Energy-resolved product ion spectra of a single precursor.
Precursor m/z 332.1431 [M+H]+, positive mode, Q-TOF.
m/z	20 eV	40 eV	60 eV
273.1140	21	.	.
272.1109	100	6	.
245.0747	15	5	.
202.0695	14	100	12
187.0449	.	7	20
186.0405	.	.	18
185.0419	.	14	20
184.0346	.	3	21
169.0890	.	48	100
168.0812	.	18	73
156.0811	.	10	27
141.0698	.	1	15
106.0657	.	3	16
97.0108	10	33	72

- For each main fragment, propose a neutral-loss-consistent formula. 245.0747 C13H13N2OS+; 156.0811 C11H10N+; 106.0657 C7H8N+; 97.0108 C5H5S+
- Anyone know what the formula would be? C17H21N3O2S
- Give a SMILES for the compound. s1cccc1CNC(=O)NCc1cccc(NC(=O)CCC)c1
